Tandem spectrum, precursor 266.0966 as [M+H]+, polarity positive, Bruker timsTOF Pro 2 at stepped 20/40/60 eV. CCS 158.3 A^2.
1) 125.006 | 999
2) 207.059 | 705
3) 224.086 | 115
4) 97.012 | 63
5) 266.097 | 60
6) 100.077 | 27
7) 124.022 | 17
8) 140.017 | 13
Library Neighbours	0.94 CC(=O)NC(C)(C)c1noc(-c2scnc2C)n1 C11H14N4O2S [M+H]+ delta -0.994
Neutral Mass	265.0885
Candidate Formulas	C6H14F3N3O5 (+2.9 ppm), C12H15N3O2S (+3.1 ppm), C9H14ClF2N5 (-4.7 ppm); 24 CHNOPSFCl formulas within 10 ppm
Formula	C12H15N3O2S
Precursor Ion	C12H16N3O2S+
Fragments	224.086 C10H14N3OS+; 207.059 C10H11N2OS+; 97.012 C5H5S+
Groups	amide, thiophene
Smiles	CC(=O)NC(C)(C)c1noc(-c2ccc(C)s2)n1
